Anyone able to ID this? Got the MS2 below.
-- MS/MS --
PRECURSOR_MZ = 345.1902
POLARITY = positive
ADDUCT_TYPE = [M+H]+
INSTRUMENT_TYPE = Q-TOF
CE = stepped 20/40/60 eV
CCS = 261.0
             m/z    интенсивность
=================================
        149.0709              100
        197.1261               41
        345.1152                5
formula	C16H23F3N4O
smiles	Cc1cc(NC(=O)N2CCN(CC(F)(F)F)CC(C)C2)c(C)cn1
